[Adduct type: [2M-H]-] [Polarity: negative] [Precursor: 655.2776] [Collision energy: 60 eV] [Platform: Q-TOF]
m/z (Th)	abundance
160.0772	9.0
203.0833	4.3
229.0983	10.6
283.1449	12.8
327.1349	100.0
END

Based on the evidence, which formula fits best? C18H20N2O4
Which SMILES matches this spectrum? CN1C(=O)CCc2cc(C(=O)N3C4CCC3C(C(=O)O)C4)ccc21
